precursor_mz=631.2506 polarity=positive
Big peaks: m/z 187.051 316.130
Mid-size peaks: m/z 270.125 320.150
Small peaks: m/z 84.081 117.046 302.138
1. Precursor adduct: [2M+H]+
2. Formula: C16H17N3O4
3. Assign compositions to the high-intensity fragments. 316.130 C16H18N3O4+; 270.125 C15H16N3O2+; 187.051 C10H7N2O2+
4. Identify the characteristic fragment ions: 84.081 = tetrahydropyridinium (piperidine type)
5. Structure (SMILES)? Cc1nc(-c2cccc(C(=O)N3CCCCC3C(=O)O)c2)no1
6. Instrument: Bruker timsTOF Pro 2
7. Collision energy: 20/40/60 eV combined
8. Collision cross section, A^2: 241.9
